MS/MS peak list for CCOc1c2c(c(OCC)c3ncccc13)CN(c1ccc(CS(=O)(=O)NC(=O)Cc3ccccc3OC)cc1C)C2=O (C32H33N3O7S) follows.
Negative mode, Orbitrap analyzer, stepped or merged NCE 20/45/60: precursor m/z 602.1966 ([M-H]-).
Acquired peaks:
602.1946|1000 = C32H32N3O7S-
480.1547|90
78.9731|75 = HNO2S-
164.0716|68 = C9H10NO2-
77.9653|34 = NO2S-
105.9603|33 = CNO3S-
41.9983|25 = CNO-
106.0422|21 = C7H6O-
303.0764|21
